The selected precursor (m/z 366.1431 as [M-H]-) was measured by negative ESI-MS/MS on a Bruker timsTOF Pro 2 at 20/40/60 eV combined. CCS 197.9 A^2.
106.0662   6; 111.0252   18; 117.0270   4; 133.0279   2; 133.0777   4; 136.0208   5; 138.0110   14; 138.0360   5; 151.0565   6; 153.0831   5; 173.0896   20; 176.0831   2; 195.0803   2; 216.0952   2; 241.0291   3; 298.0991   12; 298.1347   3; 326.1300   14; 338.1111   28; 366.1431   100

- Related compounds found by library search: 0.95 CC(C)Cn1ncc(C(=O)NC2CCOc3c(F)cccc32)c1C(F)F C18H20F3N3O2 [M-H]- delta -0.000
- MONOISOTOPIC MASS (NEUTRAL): 367.1508
- Empirical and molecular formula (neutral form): C18H20F3N3O2
- Peak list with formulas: 338.1111 C16H15F3N3O2-; 326.1300 C18H17FN3O2-; 298.0991 C16H13FN3O2-; 173.0896 C8H11F2N2-; 151.0565 C9H8FO-; 138.0110 C5HFN3O-; 111.0252 C6H4FO-; 106.0662 C7H8N-
- Detected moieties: amide, benzene ring, pyrazole, aryl fluoride
- Elucidated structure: CC(C)Cn1ncc(C(=O)NC2CCOc3ccc(F)cc32)c1C(F)F
